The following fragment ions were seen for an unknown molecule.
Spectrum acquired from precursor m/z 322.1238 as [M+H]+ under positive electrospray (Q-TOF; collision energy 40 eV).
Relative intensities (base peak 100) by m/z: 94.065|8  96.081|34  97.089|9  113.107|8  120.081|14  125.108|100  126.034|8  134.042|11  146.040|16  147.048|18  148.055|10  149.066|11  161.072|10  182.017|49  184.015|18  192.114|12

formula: C15H17ClFN5
groups: secondary amine, tertiary amine, benzene ring, pyrrolidine, aryl fluoride, aryl chloride
smiles: Fc1ccc(-n2cc(CN3CCC4CNCC43)nn2)cc1Cl
